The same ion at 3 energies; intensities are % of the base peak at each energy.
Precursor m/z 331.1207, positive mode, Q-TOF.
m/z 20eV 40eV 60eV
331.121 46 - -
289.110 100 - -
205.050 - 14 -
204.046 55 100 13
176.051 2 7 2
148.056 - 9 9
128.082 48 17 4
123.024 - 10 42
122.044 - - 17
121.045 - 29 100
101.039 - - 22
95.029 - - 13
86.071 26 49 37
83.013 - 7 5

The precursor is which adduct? [M+H]+. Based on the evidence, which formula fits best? C16H15FN4O3. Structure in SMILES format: CC(=O)NCCc1noc(Cc2coc(-c3ccc(F)cc3)n2)n1.
